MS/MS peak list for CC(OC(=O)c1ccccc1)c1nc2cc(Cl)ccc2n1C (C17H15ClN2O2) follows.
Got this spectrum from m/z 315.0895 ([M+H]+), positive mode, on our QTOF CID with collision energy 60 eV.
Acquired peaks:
98.9999	54
126.0110	50
152.0142	52
157.0766	100
165.0224	48
177.0227	59
178.0301	58
193.0534	62
CCS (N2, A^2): 174.5
